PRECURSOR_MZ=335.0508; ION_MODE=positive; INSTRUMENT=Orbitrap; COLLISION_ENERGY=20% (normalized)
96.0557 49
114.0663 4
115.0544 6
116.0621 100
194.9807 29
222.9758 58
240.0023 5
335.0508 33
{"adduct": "[M+H]+", "formula": "C14H15BrN4O", "fragments": "240.0023 C10H11BrNO+; 222.9758 C10H8BrO+; 194.9807 C9H8Br+; 116.0621 C9H8+; 115.0544 C9H7+; 96.0557 C4H6N3+", "smiles": "CC(NC(=O)C1(c2cccc(Br)c2)CC1)c1ncn[nH]1"}
